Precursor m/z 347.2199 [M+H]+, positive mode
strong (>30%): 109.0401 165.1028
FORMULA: C17H26N6O2
FRAGMENTS: 165.1028 C9H13N2O+; 109.0401 C5H5N2O+
SMILES: COC1CC(c2nncn2C)N(C(=O)c2cnn(CC(C)C)c2C)C1
INSTRUMENT: Bruker timsTOF Pro 2
COLLISION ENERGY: 40 eV
CCS: 188.3
